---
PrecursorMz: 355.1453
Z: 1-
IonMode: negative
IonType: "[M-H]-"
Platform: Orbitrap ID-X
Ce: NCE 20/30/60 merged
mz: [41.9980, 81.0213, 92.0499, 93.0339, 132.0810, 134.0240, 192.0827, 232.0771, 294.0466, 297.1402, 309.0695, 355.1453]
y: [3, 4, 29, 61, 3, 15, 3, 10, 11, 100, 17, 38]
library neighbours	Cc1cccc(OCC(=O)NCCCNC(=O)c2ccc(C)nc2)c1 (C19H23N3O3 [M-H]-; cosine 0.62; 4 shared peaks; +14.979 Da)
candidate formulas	C17H25ClF4O (-1.2 ppm), C18H23F3N2S (-2.3 ppm), C20H21FN2O3 (-2.9 ppm), C14H26ClFN2O5 (+3.2 ppm); 36 CHNOPSFCl formulas within 5 ppm
formula	C20H21FN2O3
fragments	297.1402 C18H18FN2O-; 192.0827 C11H11FNO-; 134.0240 C7H4NO2-; 93.0339 C6H5O-; 92.0499 C6H6N-; 81.0213 C4H3NO-
smiles	O=C(COc1ccccc1)NCC1CC(=O)N(Cc2ccc(F)cc2)C1
